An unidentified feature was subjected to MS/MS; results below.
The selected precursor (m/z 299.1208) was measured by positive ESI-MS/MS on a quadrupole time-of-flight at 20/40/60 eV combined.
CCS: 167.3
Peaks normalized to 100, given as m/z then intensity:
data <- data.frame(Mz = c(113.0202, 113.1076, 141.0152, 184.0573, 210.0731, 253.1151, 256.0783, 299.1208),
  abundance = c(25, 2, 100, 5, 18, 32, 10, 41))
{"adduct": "[M+H]+", "formula": "C14H16F2N2O3", "smiles": "CC(C(=O)O)N1CCN(C(=O)c2c(F)cccc2F)CC1", "name": "2-[4-(2,6-difluorobenzoyl)piperazin-1-yl]propanoic acid"}
